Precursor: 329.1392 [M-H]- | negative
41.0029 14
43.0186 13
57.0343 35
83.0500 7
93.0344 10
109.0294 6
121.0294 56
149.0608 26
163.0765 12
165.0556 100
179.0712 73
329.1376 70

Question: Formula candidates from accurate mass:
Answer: C9H20F2N6O5 (+0.5 ppm), C19H22O5 (-0.7 ppm), C11H26N2O7S (+1.2 ppm), C12H28ClN2O4P (-3.2 ppm), C8H24ClN8O2P (+5.0 ppm); 27 CHNOPSFCl formulas within 5 ppm
Question: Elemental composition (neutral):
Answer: C19H22O5
Question: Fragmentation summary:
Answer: 179.0712 C10H11O3-, 165.0556 C9H9O3-, 149.0608 C9H9O2-, 121.0294 C7H5O2-, 57.0343 C3H5O-
Question: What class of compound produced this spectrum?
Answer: Linear diarylheptanoids
Question: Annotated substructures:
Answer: ketone, phenol, alcohol, benzene ring
Question: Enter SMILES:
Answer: c1(O)ccc(CCC(=O)CC(O)CCc2ccc(O)c(O)c2)cc1
Question: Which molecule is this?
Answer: (5S)-7-(3,4-dihydroxyphenyl)-5-hydroxy-1-(4-hydroxyphenyl)heptan-3-one
Question: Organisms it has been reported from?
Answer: Curcuma kwangsiensis, Alnus japonica
Question: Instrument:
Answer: Orbitrap ID-X
Question: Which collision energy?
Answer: NCE 20/30/60 merged
